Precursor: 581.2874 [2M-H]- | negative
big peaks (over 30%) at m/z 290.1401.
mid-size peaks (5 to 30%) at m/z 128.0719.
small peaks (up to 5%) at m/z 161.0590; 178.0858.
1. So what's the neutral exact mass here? 291.1471
2. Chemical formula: C16H21NO4
3. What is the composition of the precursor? C32H41N2O8-
4. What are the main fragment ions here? 290.1401 C16H20NO4-; 128.0719 C6H10NO2-
5. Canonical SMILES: C(C(=O)O)C(NC(=O)C1CCOCC1)c1ccccc1C
6. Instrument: Bruker timsTOF Pro 2
7. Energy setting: 40 eV
8. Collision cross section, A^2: 241.6
